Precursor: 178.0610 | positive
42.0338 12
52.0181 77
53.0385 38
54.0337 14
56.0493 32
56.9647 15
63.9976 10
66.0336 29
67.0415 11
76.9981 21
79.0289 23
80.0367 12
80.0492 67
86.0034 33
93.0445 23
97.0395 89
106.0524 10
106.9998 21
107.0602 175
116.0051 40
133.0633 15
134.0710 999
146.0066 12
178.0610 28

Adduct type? [M+H]+. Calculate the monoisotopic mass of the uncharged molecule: 177.0538. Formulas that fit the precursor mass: C8H7N3O2 (-0.6 ppm). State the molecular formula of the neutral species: C8H7N3O2. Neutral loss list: CO2 (carbon dioxide) to 134.0710. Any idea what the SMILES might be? Cc1cn2ccnc(C(=O)O)c2n1. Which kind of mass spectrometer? Orbitrap ID-X, MSn scans merged into one pseudo-MS2. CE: NCE 15/20/40/60 merged.
